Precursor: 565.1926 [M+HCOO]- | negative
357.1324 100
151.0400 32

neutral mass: 520.1945
candidate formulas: C26H32O11 (-0.1 ppm), C19H33Cl2F3N6O3 (+0.1 ppm), C16H29F5N10S2 (+1.1 ppm), C19H38ClN2O10P (-1.7 ppm), C19H36F3N4O3PS2 (+4.9 ppm); 214 CHNOPSFCl formulas within 5 ppm
formula: C26H32O11
class: Lignans, neolignans and related compounds > Lignan glycosides
np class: Shikimates and Phenylpropanoids; Lignans; Furofuranoid lignans
groups: phenol, alcohol, methoxy, glycoside, benzene ring
smiles: COc1cc(C2OCC3C(c4ccc(OC5OC(CO)C(O)C(O)C5O)c(OC)c4)OCC23)ccc1O
name: Symplocosin
reported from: Cistanche tubulosa, Cistanche phelypaea, Balanophora japonica and others
instrument: Orbitrap ID-X
collision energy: NCE 30%
